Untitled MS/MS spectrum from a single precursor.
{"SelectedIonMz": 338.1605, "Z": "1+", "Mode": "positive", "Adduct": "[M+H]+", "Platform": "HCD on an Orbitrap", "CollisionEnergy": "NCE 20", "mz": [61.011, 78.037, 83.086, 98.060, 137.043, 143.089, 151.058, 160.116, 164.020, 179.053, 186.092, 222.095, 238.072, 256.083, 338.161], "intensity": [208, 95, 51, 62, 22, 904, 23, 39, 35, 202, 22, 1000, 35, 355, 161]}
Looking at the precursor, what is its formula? C18H28NOS2+
Major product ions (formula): 256.083 C12H18NOS2+, 222.095 C12H16NOS+, 143.089 C8H15S+
Which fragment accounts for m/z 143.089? C8H15S+
Which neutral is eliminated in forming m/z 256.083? C6H10
Which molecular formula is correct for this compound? C18H27NOS2
IHD? 6
List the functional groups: amide; thioether; benzene ring
What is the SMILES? C1CCCCC1SCCNC(=O)CCSc1ccc(C)cc1
